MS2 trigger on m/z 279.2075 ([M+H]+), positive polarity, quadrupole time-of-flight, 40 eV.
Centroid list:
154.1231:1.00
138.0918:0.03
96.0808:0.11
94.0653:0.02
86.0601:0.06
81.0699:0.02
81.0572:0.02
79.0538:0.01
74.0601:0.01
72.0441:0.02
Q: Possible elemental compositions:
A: C16H26N2O2 (+2.9 ppm), C14H31O3P (-3.1 ppm), C9H23FN8O (+8.4 ppm); 8 CHNOPSFCl formulas within 10 ppm
Q: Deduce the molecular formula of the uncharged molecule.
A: C16H26N2O2
Q: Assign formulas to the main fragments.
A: 154.1231 C9H16NO+; 96.0808 C6H10N+; 86.0601 C4H8NO+
Q: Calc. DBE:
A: 5
Q: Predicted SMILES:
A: C1COC2CCCCC2N1Cc1ncc(C(C)(C)C)o1
Q: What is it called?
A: 4-[(5-tert-butyl-1,3-oxazol-2-yl)methyl]-octahydro-2H-1,4-benzoxazine
